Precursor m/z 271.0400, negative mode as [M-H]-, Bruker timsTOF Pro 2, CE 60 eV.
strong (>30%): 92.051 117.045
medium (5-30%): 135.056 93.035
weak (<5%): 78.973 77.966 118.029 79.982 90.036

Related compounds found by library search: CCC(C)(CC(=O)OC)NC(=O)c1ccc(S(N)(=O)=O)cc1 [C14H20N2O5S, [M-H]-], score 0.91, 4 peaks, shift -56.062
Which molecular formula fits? C10H12N2O5S
Top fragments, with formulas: 118.029 C7H4NO-, 92.051 C6H6N-, 78.973 HNO2S-, 77.966 NO2S-
Rings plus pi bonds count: 6
Inferred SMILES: NC(=O)c1ccc(S(=O)(=O)NCCC(=O)O)cc1
